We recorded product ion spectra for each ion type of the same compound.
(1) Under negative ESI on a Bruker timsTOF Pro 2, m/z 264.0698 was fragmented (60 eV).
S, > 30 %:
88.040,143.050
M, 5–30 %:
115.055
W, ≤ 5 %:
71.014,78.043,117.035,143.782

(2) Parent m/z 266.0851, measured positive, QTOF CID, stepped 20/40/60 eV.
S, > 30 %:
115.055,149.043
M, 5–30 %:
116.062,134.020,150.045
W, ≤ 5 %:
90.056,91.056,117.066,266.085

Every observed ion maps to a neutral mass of 265.0771 from 264.0698 as [M-H]-; 265.0778 from 266.0851 as [M+H]+.
Question: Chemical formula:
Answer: C13H15NO3S
Question: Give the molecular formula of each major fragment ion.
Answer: from the [M-H]- precursor, 143.050 C10H7O-, 115.055 C9H7-, 88.040 C3H6NO2-
Question: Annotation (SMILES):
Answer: CC(NC(=O)C1SCCc2ccccc21)C(=O)O
